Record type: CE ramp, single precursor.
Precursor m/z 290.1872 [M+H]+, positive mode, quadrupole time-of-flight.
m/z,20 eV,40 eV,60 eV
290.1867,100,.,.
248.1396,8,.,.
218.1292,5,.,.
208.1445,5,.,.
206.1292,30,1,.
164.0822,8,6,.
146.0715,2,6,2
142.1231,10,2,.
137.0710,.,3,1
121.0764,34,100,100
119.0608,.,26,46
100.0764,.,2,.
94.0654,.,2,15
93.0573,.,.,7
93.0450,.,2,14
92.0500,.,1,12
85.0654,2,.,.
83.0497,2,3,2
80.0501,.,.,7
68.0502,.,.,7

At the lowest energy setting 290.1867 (C16H24N3O2+) is the base peak; at the highest, 121.0764 (C7H9N2+) is.
Fragments	206.1292 C11H16N3O+; 142.1231 C8H16NO+; 121.0764 C7H9N2+; 119.0608 C7H7N2+; 94.0654 C6H8N+; 93.0450 C5H5N2+; 92.0500 C6H6N+
Formula	C16H23N3O2
Smiles	CC(C)N(C(=O)c1ccnc(C2CC2)n1)C1CCOCC1
